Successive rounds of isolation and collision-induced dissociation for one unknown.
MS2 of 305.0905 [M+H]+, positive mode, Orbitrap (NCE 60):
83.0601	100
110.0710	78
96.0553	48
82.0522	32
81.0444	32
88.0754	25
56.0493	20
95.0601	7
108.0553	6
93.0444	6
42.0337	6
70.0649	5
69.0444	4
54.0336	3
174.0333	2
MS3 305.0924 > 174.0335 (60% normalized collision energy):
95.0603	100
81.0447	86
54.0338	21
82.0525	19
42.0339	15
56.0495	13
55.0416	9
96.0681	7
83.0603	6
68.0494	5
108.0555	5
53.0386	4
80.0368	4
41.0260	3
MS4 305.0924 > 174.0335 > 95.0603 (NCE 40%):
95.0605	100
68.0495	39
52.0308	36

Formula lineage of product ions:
C10H17N4O5S+ -(C5H9NO3)-> C5H8N3O2S+ -(HNO2S)-> C5H7N2+
Formula: C10H16N4O5S
Smiles: Cn1nccc1C(NS(=O)(=O)N1CCOCC1)C(=O)O
